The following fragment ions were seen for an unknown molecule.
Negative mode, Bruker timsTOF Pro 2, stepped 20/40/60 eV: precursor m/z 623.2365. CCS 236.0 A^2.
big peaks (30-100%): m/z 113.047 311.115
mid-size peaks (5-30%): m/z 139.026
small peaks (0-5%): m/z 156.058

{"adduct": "[2M-H]-", "formula": "C16H16N4O3", "smiles": "COc1ccc2cccc(CC(=O)NCc3n[nH]c(=O)[nH]3)c2c1"}
